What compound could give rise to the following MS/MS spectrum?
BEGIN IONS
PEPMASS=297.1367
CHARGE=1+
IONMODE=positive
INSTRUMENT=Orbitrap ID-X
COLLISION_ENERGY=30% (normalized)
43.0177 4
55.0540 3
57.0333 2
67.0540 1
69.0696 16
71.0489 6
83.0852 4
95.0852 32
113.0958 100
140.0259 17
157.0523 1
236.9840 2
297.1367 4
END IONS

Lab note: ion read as [M+H]+, so M = 297.1367 - 1.0073 = 296.1294 Da.
Of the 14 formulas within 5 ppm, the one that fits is C15H21ClN2O2 (+0.9 ppm, RDBE 6).
Assign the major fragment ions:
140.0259 C7H7ClN+, loss of C8H15NO2
113.0958 C7H13O+, loss of C8H9ClN2O
95.0852 C7H11+, loss of C8H11ClN2O2
71.0489 C4H7O+, loss of C11H15ClN2O
69.0696 C5H9+, loss of C10H13ClN2O2
Best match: CCC1(C(=O)NC(C)c2ccc(Cl)cn2)CCOCC1 [C15H21ClN2O2]
